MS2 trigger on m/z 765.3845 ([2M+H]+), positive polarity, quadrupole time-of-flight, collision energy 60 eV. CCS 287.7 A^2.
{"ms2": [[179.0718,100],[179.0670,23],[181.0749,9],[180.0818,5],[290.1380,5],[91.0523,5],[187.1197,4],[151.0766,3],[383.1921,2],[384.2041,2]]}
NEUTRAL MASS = 382.1893
FORMULA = C22H26N2O4
RDBE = 11
NAME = 1-(3,5-dimethoxy-4-methylbenzoyl)-N-phenylpiperidine-4-carboxamide
SMILES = COc1cc(C(=O)N2CCC(C(=O)Nc3ccccc3)CC2)cc(OC)c1C
